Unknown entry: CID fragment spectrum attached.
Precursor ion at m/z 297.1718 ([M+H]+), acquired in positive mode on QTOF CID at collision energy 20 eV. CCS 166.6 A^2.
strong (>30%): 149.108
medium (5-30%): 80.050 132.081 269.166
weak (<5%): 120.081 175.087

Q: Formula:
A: C17H20N4O
Q: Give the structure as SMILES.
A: C#CCCC1(CCC(=O)N2CCCC2c2ccccn2)N=N1
Q: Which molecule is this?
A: 3-[3-(but-3-yn-1-yl)-3H-diazirin-3-yl]-1-[2-(pyridin-2-yl)pyrrolidin-1-yl]propan-1-one
